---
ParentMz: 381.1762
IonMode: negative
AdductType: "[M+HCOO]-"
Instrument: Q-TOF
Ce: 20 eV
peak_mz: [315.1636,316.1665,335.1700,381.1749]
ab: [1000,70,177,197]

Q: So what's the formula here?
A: C14H23F3N4O2
Q: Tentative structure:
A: Cc1nn(CC(F)(F)F)c(C)c1C(C)NC(=O)NCC(C)(C)O
